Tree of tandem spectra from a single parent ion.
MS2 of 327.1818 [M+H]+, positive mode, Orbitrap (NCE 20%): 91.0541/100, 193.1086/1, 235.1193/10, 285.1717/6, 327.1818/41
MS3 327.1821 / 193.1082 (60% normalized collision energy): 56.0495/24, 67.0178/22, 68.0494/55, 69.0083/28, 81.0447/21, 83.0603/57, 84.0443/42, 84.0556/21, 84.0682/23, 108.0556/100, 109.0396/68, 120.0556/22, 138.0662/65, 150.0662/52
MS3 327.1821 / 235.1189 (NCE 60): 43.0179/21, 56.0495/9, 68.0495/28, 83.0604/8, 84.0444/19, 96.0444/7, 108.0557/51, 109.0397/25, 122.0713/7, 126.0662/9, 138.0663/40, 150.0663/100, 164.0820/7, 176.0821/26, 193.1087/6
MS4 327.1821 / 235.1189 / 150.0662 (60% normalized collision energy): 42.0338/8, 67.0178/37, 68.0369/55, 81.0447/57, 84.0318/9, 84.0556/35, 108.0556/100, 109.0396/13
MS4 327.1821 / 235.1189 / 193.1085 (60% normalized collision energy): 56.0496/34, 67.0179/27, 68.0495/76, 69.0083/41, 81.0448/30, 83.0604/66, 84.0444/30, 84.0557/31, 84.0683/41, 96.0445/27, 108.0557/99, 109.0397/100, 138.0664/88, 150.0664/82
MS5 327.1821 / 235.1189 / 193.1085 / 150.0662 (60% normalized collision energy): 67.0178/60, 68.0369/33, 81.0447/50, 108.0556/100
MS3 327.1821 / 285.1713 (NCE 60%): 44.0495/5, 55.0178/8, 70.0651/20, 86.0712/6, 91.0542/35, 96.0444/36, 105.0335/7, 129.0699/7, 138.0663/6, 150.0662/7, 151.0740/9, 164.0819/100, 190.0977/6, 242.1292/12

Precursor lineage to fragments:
C18H23N4O2+, minus C9H10O gives C9H13N4O+
C18H23N4O2+, minus C7H8 gives C11H15N4O2+, minus C4H7NO gives C7H8N3O+
C18H23N4O2+, minus C7H8 gives C11H15N4O2+, minus C2H2O gives C9H13N4O+, minus C2H5N gives C7H8N3O+
C18H23N4O2+, minus C2H2O gives C16H21N4O+
Q: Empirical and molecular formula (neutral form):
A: C18H22N4O2
Q: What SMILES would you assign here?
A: CC(=O)N1CCN(c2nc(C)cc(OCc3ccccc3)n2)CC1
